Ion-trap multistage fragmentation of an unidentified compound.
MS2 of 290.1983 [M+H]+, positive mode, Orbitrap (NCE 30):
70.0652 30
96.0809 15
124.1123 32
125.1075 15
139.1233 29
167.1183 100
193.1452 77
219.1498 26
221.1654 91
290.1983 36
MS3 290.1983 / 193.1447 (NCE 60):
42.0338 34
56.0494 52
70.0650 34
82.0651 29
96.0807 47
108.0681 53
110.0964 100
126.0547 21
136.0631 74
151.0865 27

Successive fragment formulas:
C15H24N5O+, minus C5H7NO gives C10H17N4+
formula: C15H23N5O
smiles: O=C1C(N2CCCC(Cn3ccnn3)C2)CCN1C1CC1
